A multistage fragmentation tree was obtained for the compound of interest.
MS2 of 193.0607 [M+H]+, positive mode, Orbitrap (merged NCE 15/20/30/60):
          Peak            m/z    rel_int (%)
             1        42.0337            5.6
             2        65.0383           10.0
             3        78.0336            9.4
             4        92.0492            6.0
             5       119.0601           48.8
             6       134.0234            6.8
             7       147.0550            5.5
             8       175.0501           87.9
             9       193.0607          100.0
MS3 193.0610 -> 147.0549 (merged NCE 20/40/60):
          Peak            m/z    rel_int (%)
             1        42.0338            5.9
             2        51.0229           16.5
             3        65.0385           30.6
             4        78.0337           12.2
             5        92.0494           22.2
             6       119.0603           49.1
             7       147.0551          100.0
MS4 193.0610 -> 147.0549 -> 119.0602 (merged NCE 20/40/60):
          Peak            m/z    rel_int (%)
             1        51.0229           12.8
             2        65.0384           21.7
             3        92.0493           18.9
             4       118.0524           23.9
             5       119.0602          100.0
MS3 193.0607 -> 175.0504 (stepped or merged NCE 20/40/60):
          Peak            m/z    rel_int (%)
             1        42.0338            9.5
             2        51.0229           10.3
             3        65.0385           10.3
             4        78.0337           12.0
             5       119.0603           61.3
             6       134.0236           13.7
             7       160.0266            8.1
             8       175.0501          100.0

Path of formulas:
C9H9N2O3+ -(CH2O2)-> C8H7N2O+ -(CO)-> C7H7N2+
C9H9N2O3+ -(H2O)-> C9H7N2O2+
{"formula": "C9H8N2O3", "smiles": "n1cc(-c2ccoc2C(=O)O)cn1C", "name": "3-(1-methyl-1H-pyrazol-4-yl)furan-2-carboxylic acid"}
